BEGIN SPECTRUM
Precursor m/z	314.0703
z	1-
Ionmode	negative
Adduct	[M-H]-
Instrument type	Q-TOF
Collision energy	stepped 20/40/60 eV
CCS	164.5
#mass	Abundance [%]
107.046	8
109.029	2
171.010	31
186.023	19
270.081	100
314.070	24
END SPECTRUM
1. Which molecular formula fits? C13H17NO6S
2. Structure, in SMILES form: COc1cccc(S(=O)(=O)N2CCC(OC)(C(=O)O)C2)c1
